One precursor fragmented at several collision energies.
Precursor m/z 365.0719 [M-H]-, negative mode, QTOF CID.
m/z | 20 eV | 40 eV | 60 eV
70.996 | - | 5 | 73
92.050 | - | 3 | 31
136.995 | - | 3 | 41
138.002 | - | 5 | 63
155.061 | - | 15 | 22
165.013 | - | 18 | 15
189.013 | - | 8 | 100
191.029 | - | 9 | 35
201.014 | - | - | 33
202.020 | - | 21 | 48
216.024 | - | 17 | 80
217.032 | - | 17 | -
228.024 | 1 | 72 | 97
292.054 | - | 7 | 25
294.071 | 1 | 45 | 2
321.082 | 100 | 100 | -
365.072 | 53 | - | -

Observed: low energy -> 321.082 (C17H13N4OS-) base peak; high energy -> 189.013 (C9H5N2OS-) base peak.
FRAGMENTS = 321.082 C17H13N4OS-, 292.054 C16H10N3OS-, 228.024 C11H6N3OS-, 191.029 C9H7N2OS-, 189.013 C9H5N2OS-, 165.013 C7H5N2OS-
FORMULA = C18H14N4O3S
SMILES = O=c1[nH]c(Cc2cnn(-c3ccccc3)c2)nc2sc(C(=O)O)c(C)c12
